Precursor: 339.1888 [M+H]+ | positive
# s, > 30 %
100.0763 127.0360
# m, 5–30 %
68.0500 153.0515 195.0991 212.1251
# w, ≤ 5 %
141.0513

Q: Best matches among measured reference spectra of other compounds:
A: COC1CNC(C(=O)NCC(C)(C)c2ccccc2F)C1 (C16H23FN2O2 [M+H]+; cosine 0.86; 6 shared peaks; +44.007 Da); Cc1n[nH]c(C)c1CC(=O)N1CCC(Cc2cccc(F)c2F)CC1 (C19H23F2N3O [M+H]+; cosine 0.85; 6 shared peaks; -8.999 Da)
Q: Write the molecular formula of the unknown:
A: C18H24F2N2O2
Q: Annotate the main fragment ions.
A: 212.1251 C12H16F2N+, 195.0991 C12H13F2+, 153.0515 C9H7F2+, 141.0513 C8H7F2+, 127.0360 C7H5F2+, 100.0763 C5H10NO+, 68.0500 C4H6N+
Q: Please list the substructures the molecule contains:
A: amide, methoxy, secondary amine, benzene ring, pyrrolidine, aryl fluoride
Q: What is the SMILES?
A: C1C(OC)CNC1C(=O)NCC1(c2c(F)cccc2F)CCCC1
Q: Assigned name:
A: (2R,4S)-N-{[1-(2,6-difluorophenyl)cyclopentyl]methyl}-4-methoxypyrrolidine-2-carboxamide
Q: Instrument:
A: Bruker timsTOF Pro 2
Q: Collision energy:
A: 40 eV
Q: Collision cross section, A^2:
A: 179.7
